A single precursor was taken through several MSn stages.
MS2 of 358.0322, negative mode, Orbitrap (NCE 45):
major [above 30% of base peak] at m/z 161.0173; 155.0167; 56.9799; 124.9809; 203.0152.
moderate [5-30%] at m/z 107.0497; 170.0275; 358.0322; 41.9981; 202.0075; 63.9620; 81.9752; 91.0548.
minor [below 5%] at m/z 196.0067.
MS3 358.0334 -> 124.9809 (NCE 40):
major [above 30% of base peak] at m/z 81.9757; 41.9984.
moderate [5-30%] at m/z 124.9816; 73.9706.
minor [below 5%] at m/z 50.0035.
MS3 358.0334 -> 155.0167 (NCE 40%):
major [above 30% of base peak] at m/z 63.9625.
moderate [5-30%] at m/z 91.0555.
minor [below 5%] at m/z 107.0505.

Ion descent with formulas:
C16H12N3O3S2- -(C12H11NO2S)-> C4HN2OS-
C16H12N3O3S2- -(C9H5N3OS)-> C7H7O2S-
Precursor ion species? [M-H]-
Formula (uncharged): C16H13N3O3S2
Canonical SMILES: Cc1ccc(S(=O)(=O)NC(=O)c2csc(-c3ccccn3)n2)cc1
